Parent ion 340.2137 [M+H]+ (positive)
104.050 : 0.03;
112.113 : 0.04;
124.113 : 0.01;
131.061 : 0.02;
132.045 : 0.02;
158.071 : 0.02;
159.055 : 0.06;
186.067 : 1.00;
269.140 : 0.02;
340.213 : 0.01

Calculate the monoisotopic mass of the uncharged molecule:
339.2059
Chemical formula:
C19H25N5O
Main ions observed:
186.067 C10H8N3O+, 112.113 C7H14N+
Structure, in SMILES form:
Cc1cc(C(=O)N2CCC(N3CCCC3)CC2)ccc1-n1cncn1
MS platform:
Bruker timsTOF Pro 2
Which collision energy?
40 eV
Collision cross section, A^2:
187.3
